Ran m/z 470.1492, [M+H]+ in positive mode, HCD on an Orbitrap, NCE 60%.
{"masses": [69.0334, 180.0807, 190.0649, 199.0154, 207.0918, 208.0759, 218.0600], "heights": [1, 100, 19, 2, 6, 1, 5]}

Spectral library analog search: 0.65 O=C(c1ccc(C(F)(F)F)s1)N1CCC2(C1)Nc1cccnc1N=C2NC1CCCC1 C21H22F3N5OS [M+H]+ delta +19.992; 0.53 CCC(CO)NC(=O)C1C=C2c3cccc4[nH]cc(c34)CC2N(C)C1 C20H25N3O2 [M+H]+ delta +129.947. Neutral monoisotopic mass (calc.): 469.1425. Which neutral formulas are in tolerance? C12H27ClF2N7O6P (+0.5 ppm), C22H20F5N3O3 (-1.2 ppm), C13H23F4N5O9 (-2.7 ppm); 147 CHNOPSFCl formulas within 5 ppm. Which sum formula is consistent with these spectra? C22H20F5N3O3. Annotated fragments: 218.0600 C15H8NO+; 207.0918 C14H11N2+; 190.0649 C6H9F5N+; 180.0807 C13H10N+. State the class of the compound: Benzazepines / Dibenzazepines. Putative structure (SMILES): c1cccc2c1C(NC(=O)C(C)(C)C(=O)NCC(F)(F)C(F)(F)F)C(=O)Nc1ccccc1-2.
